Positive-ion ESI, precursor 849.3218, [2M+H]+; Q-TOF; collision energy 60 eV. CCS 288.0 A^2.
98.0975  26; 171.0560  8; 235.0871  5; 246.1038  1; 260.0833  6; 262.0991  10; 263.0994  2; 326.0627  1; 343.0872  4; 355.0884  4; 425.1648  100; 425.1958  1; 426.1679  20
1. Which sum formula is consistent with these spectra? C22H24N4O3S
2. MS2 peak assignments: 171.0560 C10H7N2O+, 98.0975 C6H12N+
3. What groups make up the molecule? amide; sulfonamide; benzene ring; pyrazole
4. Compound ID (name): N-[3-(azepane-1-sulfonyl)phenyl]-1-phenyl-1H-pyrazole-4-carboxamide
5. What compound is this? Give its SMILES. O=C(Nc1cccc(S(=O)(=O)N2CCCCCC2)c1)c1cnn(-c2ccccc2)c1
